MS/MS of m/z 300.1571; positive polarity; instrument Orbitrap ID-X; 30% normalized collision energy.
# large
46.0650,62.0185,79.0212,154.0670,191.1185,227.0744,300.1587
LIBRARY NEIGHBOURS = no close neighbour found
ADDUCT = [M+Na]+
NEUTRAL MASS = 277.1678
CANDIDATE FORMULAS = C16H23NO3 (+0.3 ppm), C11H24ClN5O (+3.4 ppm), C13H24FNO4 (-3.8 ppm), C10H24N5O2P (+4.0 ppm); 6 CHNOPSFCl formulas within 5 ppm
FORMULA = C16H23NO3
RDBE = 6
SMILES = CC(C)C(NC(=O)c1ccc(C(C)(C)C)cc1)C(=O)O
